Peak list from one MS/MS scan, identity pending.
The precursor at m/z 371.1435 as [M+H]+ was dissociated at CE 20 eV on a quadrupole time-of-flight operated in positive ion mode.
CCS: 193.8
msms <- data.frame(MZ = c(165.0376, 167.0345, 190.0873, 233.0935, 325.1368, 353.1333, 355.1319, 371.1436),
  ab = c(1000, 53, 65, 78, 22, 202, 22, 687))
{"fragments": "353.1333 C20H21N2O2S+; 233.0935 C12H13N2O3+; 165.0376 C9H9OS+", "neutral_losses": "H2O (water) to 353.1333", "formula": "C20H22N2O3S", "rdbe": "11", "smiles": "COc1ccccc1N1CCC(NC(=O)c2cc3c(s2)CCCC3)C1=O"}
